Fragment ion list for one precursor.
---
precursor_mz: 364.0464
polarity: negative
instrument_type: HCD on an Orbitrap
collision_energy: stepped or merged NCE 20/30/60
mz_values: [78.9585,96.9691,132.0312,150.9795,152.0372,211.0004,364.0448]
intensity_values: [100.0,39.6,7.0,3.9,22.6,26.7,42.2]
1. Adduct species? [M-H]-
2. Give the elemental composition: C10H13FN5O7P
3. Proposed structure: Nc1nc(F)nc2c1ncn2C1OC(COP(=O)(O)O)C(O)C1O
4. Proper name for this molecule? fludarabine phosphate
